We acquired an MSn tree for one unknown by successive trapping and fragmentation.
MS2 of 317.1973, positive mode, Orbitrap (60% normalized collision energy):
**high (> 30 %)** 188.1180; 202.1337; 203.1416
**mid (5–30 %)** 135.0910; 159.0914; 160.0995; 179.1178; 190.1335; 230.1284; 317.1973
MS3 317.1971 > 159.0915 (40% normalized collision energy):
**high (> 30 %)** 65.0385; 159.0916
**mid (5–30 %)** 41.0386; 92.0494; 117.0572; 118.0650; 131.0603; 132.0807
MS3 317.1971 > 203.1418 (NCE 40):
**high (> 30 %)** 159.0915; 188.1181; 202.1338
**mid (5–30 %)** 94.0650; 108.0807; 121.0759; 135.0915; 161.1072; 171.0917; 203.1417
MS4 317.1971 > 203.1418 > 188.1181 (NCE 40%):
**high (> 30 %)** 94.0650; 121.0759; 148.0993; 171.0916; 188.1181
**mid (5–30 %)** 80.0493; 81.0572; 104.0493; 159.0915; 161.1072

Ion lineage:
C17H25N4O2+ -(C7H14N2O2)-> C10H11N2+
C17H25N4O2+ -(C5H8NO2)-> C12H17N3+ -(CH3)-> C11H14N3+
{"adduct": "[M+H]+", "formula": "C17H24N4O2", "smiles": "CN(CC(=O)N1CCOCC1)c1nc(C2CC2)nc2c1CCC2"}
